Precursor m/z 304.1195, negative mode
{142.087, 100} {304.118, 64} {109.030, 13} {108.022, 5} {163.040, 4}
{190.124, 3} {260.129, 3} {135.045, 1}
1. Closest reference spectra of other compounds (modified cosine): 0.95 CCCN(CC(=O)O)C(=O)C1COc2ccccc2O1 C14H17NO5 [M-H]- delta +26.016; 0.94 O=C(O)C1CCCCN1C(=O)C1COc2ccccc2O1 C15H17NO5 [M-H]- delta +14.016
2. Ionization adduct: [M-H]-
3. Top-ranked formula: C16H19NO5
4. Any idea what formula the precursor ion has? C16H18NO5-
5. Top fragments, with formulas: 142.087 C7H12NO2-; 109.030 C6H5O2-; 108.022 C6H4O2-
6. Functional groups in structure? carboxylic acid, amide, benzene ring
7. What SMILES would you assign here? C1CCCC(NC(=O)C2COc3ccccc3O2)(C(=O)O)C1
8. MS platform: Bruker timsTOF Pro 2
9. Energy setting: 20 eV
10. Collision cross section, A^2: 175.5
